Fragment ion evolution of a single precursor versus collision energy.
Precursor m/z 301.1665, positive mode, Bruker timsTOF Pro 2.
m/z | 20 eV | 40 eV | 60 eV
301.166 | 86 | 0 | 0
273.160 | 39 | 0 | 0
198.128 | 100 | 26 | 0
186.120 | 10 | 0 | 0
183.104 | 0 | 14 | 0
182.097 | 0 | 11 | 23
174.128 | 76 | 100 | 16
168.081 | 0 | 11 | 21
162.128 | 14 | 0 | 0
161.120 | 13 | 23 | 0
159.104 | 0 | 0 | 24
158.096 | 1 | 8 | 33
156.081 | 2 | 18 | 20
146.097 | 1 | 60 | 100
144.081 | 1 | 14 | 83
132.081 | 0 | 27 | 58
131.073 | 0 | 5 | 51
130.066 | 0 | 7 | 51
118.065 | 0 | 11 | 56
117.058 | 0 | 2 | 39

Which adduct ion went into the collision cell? [M+H]+. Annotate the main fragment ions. 174.128 C12H16N+; 162.128 C11H16N+; 161.120 C11H15N+; 159.104 C11H13N+; 158.096 C11H12N+; 156.081 C11H10N+; 146.097 C10H12N+; 144.081 C10H10N+. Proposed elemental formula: C16H20N4O2. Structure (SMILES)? C1(C)CCCN(Cc2cn(CC(=O)O)nn2)c2ccccc21. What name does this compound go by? 2-{4-[(5-methyl-2,3,4,5-tetrahydro-1H-1-benzazepin-1-yl)methyl]-1H-1,2,3-triazol-1-yl}acetic acid.
